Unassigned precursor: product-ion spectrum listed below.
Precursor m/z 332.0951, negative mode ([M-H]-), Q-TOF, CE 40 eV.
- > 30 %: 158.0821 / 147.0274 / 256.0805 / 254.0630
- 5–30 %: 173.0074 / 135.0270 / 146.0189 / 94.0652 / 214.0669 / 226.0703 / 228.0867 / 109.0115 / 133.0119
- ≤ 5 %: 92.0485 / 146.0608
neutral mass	333.1035
precursor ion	C17H18NO4S-
fragments	256.0805 C15H14NOS-; 254.0630 C15H12NOS-; 173.0074 C10H5OS-; 158.0821 C7H12NO3-; 147.0274 C9H7S-; 146.0189 C9H6S-; 135.0270 C8H7S-; 94.0652 C6H8N-
formula	C17H19NO4S
rdbe	9
groups	carboxylic acid; amide; methoxy; benzene ring; pyrrolidine; thiophene
name	1-[2-(1-benzothiophen-3-yl)acetyl]-3-(methoxymethyl)pyrrolidine-3-carboxylic acid
smiles	COCC1(C(=O)O)CCN(C(=O)Cc2csc3ccccc23)C1
